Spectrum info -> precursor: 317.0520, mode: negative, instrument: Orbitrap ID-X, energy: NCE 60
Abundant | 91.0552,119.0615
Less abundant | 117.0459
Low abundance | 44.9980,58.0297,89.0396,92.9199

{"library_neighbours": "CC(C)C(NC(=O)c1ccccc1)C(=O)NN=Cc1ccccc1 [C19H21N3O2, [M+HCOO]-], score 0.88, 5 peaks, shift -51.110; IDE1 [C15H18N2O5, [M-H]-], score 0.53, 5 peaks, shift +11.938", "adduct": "[M-H]-", "formula": "C16H15ClN2OS", "precursor_ion": "C16H14ClN2OS-", "smiles": "O=C(CSCc1ccc(Cl)cc1)NN=Cc1ccccc1"}
